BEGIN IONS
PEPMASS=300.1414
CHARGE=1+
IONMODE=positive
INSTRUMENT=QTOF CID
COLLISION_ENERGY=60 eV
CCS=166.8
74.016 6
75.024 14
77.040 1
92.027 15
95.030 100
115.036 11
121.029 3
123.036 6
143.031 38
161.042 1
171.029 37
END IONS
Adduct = [M+H]+
Formula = C15H19F2NO3
Smiles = CC1CC(CO)CCN1C(=O)c1cccc(OC(F)F)c1
